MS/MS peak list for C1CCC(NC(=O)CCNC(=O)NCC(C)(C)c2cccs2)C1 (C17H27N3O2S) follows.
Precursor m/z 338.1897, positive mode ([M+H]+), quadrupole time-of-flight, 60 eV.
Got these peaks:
above 30% of base peak: 97.011 | 5-30%: 69.070 [C5H9+], 70.029 [C3H4NO+], 72.045 [C3H6NO+], 86.097 [C5H12N+], 98.024 [C4H4NO2+], 111.026 [C6H7S+], 115.051 [C4H7N2O2+], 139.058 [C8H11S+], 140.107 [C8H14NO+] | below 5%: 99.007, 105.069
Ion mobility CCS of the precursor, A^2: 185.2
